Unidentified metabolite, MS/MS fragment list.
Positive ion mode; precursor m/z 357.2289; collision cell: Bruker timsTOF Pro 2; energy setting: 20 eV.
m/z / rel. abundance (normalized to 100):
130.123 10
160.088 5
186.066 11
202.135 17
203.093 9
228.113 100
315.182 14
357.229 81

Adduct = [M+H]+
Formula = C20H28N4O2
Smiles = CC(C)n1nc(-c2ccccc2)cc1NC(=O)NC1CCC(CO)CC1
